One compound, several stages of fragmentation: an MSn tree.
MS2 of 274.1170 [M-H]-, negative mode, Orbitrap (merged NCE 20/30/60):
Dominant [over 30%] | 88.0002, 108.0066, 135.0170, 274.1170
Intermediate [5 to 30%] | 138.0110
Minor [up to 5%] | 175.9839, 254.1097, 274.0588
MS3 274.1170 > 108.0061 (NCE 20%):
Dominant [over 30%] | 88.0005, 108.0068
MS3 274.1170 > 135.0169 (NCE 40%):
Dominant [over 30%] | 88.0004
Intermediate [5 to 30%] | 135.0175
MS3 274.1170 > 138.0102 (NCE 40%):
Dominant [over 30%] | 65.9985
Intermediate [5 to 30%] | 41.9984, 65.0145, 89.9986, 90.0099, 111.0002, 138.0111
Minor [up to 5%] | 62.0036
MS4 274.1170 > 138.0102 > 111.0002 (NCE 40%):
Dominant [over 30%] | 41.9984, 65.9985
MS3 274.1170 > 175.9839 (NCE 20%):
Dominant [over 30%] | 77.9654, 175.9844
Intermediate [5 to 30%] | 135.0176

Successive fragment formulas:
C12H15F3N3O- -(C8H13NO)-> C4H2F3N2-
C12H15F3N3O- -(C7H14F2)-> C5HFN3O- -(CHN)-> C4FN2O-
FORMULA: C12H16F3N3O
SMILES: CC(C)C1CC(NC(=O)c2[nH]ncc2C(F)(F)F)C1
